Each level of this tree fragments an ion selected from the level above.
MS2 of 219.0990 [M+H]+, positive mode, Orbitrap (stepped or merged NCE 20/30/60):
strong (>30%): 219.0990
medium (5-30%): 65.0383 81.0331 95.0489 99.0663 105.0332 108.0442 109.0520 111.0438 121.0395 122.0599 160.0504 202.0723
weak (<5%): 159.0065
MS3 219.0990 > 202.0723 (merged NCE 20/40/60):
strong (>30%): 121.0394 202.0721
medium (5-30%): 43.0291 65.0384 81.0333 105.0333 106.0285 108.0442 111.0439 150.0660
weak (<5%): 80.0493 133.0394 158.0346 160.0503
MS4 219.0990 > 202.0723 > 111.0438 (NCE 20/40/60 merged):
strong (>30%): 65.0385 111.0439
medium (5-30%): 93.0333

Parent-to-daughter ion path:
C9H11N6O+ -(H3N)-> C9H8N5O+
Q: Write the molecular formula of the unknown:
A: C9H10N6O
Q: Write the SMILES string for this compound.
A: Nc1n[nH]c(N)c1N=Nc1ccc(O)cc1
